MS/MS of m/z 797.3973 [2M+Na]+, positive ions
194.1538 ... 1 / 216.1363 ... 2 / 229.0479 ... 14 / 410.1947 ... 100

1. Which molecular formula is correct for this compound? C22H29NO5
2. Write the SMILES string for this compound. COc1c(C)c2c(c(O)c1CC=C(C)CCC(=O)N1CCCCC1)C(=O)OC2
3. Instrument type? Bruker timsTOF Pro 2
4. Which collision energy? 60 eV
5. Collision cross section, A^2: 273.6
